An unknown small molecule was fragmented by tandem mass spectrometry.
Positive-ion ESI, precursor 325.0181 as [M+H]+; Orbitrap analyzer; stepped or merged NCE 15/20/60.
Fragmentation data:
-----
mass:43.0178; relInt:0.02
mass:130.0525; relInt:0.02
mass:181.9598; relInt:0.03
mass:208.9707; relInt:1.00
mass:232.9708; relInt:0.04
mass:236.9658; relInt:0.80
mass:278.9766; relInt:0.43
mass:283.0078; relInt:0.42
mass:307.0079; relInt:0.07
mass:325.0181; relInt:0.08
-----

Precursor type [M+H]+; M(neutral) = 325.0181 - 1.0073 = 324.0108 Da.
The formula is C13H13BrN2O3 (-0.4 ppm, RDBE 8).
Annotated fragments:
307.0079 C13H12BrN2O2+, loss of water (H2O)
283.0078 C11H12BrN2O2+, loss of ketene (C2H2O)
278.9766 C11H8BrN2O2+, loss of ethanol (C2H6O)
236.9658 C9H6BrN2O+, loss of C4H8O2
208.9707 C8H6BrN2+, loss of C5H8O3
Portions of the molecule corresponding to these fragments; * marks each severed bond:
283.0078 *Nc1c(C(=O)OCC)[nH]c2ccc(Br)cc12
278.9766 *C(=O)c1[nH]c2ccc(Br)cc2c1NC(C)=O
208.9707 *Nc1c(*)[nH]c2ccc(Br)cc12
The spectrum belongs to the C13H13BrN2O3 compound CCOC(=O)c1[nH]c2ccc(Br)cc2c1NC(C)=O.
